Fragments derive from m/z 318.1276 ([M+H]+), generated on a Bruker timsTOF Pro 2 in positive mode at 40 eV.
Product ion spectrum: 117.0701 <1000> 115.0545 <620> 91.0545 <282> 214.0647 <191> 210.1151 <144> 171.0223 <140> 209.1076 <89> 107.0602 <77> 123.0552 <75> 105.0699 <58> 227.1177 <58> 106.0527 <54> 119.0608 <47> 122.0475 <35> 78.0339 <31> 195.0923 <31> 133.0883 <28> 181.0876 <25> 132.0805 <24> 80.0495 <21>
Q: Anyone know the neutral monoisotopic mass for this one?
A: 317.1198
Q: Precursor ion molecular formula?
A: C16H20N3O2S+
Q: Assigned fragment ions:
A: 214.0647 C8H12N3O2S+, 210.1151 C14H14N2+, 209.1076 C14H13N2+, 171.0223 C6H7N2O2S+, 117.0701 C9H9+, 115.0545 C9H7+, 107.0602 C6H7N2+, 91.0545 C7H7+
Q: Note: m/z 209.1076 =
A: C14H13N2+
Q: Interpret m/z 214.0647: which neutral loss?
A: C8H8
Q: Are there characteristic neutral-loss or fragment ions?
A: 91.0545 = benzyl/tropylium
Q: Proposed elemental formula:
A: C16H19N3O2S
Q: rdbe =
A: 9
Q: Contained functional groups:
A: sulfonamide; benzene ring; pyridine
Q: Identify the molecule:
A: 6-[({bicyclo[4.2.0]octa-1,3,5-trien-7-yl}methyl)amino]-N,N-dimethylpyridine-3-sulfonamide
Q: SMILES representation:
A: CN(C)S(=O)(=O)c1ccc(NCC2Cc3ccccc32)nc1
